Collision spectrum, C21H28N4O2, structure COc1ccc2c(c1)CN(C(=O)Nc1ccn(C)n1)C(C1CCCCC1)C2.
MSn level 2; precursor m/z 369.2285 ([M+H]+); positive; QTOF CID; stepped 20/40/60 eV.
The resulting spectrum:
91.0548 ... 12; 121.0653 ... 13; 124.0509 ... 31; 132.0572 ... 22; 135.0808 ... 13; 141.0773 ... 16; 147.0808 ... 66; 176.0710 ... 11; 229.1589 ... 13; 246.1855 ... 36; 369.2292 ... 100
